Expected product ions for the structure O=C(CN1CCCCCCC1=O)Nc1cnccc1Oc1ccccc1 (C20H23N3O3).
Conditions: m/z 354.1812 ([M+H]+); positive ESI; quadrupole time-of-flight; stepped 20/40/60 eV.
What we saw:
168.1029,100 <C9H14NO2+> | 140.1078,80 <C8H14NO+> | 354.1817,58 <C20H24N3O3+> | 112.1129,39 <C7H14N+> | 187.0874,37 <C11H11N2O+> | 96.0817,7 <C6H10N+> | 83.0867,2 <C6H11+>
